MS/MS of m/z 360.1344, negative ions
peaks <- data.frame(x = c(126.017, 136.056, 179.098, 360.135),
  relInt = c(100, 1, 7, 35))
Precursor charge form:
[M-H]-
Which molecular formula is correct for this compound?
C16H19F4N3O2
Main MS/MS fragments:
179.098 C10H12FN2-; 126.017 C3H3F3NO-
If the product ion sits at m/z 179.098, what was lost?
C6H6F3NO2
Unsaturation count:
7
Predicted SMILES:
O=C(CC(F)(F)F)NCCC(=O)N1CCN(c2ccc(F)cc2)CC1
Chemical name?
3,3,3-trifluoro-N-{3-[4-(4-fluorophenyl)piperazin-1-yl]-3-oxopropyl}propanamide
MS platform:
Bruker timsTOF Pro 2
CE:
20/40/60 eV combined
Collision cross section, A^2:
183.2
